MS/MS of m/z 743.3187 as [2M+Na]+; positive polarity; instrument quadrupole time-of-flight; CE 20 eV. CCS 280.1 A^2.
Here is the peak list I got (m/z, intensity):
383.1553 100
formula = C20H22F2N2O2
